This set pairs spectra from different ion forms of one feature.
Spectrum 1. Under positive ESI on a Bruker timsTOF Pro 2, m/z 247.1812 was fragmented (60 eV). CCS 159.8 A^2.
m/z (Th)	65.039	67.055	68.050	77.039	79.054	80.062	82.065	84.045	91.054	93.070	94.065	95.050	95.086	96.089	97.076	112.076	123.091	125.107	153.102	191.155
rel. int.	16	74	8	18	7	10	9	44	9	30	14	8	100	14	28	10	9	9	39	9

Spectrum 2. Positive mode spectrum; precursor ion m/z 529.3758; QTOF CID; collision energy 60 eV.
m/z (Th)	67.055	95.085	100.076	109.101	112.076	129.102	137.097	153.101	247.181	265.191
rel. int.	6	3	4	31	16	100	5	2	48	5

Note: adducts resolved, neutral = 264.1845 from 247.1812 as [M+H-H2O]+; 264.1843 from 529.3758 as [2M+H]+.
formula	C15H24N2O2
fragments	from the [2M+H]+ precursor, 247.181 C15H23N2O+; 129.102 C6H13N2O+; 112.076 C6H10NO+; 109.101 C8H13+; 67.055 C5H7+
smiles	O=C(CC1CC2CCC1C2)NCCC1CCC(=O)N1
name	2-{bicyclo[2.2.1]heptan-2-yl}-N-{2-[(2S)-5-oxopyrrolidin-2-yl]ethyl}acetamide
